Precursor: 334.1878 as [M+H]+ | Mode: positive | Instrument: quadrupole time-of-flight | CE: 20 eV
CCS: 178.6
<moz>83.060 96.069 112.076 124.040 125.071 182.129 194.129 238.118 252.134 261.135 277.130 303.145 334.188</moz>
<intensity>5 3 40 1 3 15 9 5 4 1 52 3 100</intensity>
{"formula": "C16H23N5O3", "smiles": "c1(C)noc(C)c1C(=O)NCC1OCCN(C)C1c1cncn1C"}
